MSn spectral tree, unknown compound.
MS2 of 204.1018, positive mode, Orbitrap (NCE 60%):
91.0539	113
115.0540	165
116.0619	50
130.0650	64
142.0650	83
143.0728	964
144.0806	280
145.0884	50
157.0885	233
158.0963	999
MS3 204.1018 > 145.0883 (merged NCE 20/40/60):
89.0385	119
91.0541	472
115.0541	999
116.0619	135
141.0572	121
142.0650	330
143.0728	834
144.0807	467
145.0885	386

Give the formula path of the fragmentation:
C12H14NO2+ -(C2H3O2)-> C10H11N+
1. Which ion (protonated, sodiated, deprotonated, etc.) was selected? [M+H]+
2. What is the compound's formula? C12H13NO2
3. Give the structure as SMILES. C(C(=O)O)c1c(C)[nH]c2ccc(C)cc12
